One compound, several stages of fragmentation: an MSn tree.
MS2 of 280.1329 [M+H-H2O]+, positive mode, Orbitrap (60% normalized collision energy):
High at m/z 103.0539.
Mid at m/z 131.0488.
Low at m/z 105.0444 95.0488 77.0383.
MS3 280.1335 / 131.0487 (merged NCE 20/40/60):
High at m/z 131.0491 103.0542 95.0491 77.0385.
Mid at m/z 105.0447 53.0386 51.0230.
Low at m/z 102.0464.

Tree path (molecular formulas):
C18H18NO2+, minus C9H11NO gives C9H7O+
1. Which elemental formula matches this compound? C18H19NO3
2. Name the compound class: Cinnamic acid amides
3. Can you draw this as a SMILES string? COc1ccc(C(O)CNC(=O)C=Cc2ccccc2)cc1
4. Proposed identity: (-)-aegeline
5. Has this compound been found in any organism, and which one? Aegle marmelos, Zanthoxylum coriaceum and 1 more
